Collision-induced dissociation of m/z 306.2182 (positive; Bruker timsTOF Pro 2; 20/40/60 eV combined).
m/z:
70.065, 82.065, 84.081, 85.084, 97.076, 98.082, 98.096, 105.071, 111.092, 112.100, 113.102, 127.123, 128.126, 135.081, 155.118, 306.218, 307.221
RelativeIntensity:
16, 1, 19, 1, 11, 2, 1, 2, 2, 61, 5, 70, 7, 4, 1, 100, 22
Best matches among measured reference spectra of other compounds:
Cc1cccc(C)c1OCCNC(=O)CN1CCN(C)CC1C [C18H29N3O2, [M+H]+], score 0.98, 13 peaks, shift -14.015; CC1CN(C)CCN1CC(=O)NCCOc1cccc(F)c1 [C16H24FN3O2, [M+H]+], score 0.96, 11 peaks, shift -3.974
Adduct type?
[M+H]+
Q: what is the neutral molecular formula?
C17H27N3O2
Top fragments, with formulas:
127.123 C7H15N2+, 112.100 C6H12N2+, 97.076 C5H9N2+, 84.081 C5H10N+, 70.065 C4H8N+
Any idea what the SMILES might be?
COc1cccc(CCNC(=O)CN2CCN(C)CC2C)c1
